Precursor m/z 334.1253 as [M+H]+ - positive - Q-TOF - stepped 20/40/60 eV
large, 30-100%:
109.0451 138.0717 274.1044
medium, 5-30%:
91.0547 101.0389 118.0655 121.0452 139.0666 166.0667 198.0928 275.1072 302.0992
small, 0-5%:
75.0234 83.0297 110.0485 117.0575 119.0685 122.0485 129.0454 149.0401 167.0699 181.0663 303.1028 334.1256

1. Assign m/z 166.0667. C9H9FNO+
2. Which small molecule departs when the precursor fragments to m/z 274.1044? C2H4O2
3. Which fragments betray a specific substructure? 109.0451 = fluorobenzyl; 91.0547 = benzyl/tropylium
4. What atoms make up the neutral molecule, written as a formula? C18H17F2NO3
5. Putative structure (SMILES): COC(=O)C(CNC(=O)Cc1cccc(F)c1)c1ccc(F)cc1
